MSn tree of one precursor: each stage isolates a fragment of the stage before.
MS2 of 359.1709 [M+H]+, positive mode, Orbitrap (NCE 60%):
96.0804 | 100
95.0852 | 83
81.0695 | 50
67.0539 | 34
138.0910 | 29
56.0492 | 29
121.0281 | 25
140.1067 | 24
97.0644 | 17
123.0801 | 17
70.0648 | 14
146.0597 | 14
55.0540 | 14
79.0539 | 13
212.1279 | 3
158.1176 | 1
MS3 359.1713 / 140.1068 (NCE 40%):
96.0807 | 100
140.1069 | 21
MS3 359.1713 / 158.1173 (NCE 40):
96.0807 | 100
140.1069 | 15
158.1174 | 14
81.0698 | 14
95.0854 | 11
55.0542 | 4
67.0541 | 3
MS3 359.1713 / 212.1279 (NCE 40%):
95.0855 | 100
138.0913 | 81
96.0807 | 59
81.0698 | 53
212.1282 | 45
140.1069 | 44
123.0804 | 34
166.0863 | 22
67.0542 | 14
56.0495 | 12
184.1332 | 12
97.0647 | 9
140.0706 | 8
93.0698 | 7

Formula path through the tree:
C18H23N4O4+, minus C10H9N3O3 gives C8H14NO+
C18H23N4O4+, minus C10H7N3O2 gives C8H16NO2+
C18H23N4O4+, minus C7H5N3O gives C11H18NO3+
What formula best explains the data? C18H22N4O4
Proposed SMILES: O=C(O)CCC1CCCN(C(=O)CCn2nnc3ccccc3c2=O)C1
